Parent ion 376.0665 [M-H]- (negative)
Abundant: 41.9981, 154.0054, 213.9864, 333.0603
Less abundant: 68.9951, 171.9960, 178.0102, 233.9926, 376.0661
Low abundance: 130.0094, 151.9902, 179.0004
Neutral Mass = 377.0754
Candidate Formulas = C8H12ClF4N9O2 (-0.2 ppm), C12H19Cl2F6NO (-2.7 ppm), C15H15ClF3N3O3 (-4.3 ppm); 76 CHNOPSFCl formulas within 5 ppm
Formula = C15H15ClF3N3O3
Fragments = 333.0603 C14H13ClF3N2O2-; 178.0102 C9H2F2NO-; 41.9981 CNO-
Rdbe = 8
Name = N-[1-butyl-2,5-dioxo-4-(trifluoromethyl)-4-imidazolidinyl]-3-chlorobenzamide
Smiles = CCCCN1C(=O)NC(NC(=O)c2cccc(Cl)c2)(C(F)(F)F)C1=O
Instrument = Orbitrap ID-X, MSn scans merged into one pseudo-MS2
Collision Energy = stepped or merged NCE 20/30/40/60
